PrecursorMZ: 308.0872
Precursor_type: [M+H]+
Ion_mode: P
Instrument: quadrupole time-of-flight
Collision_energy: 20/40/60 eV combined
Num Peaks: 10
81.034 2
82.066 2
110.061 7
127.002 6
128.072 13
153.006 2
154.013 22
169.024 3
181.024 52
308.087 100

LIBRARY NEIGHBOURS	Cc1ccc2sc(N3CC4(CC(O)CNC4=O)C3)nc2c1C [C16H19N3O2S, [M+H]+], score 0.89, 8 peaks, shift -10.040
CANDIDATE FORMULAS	C12H19FNO3PS (-2.6 ppm), C14H14FN3O2S (+2.8 ppm), C11H13ClF3N5 (-4.0 ppm), C12H22NO2PS2 (-9.9 ppm); 54 CHNOPSFCl formulas within 10 ppm
FORMULA	C14H14FN3O2S
SMILES	O=C1NCC(O)CC12CN(c1nc3cccc(F)c3s1)C2
